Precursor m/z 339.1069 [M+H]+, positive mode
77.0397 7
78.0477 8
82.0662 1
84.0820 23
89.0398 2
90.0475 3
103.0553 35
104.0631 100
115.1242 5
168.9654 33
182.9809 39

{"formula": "C16H23BrN2O", "fragments": "182.9809 C8H8Br+, 168.9654 C7H6Br+, 104.0631 C8H8+, 103.0553 C8H7+, 84.0820 C5H10N+", "diagnostic_ions": "77.0397 = phenyl", "smiles": "CNCC1CCN(C(=O)CC(C)c2ccccc2Br)C1", "instrument": "Bruker timsTOF Pro 2", "collision_energy": "60 eV", "ccs": "162.9"}
